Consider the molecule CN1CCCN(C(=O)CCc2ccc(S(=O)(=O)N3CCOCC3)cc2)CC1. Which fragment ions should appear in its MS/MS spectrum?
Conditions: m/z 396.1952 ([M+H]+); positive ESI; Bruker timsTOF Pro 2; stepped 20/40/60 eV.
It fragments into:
```
mz:87.092 ab:0.049
mz:115.124 ab:0.229
mz:176.108 ab:0.122
mz:190.123 ab:0.063
mz:282.080 ab:0.053
mz:339.138 ab:0.165
mz:353.153 ab:0.155
mz:396.196 ab:1.000
```
CCS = 187.2
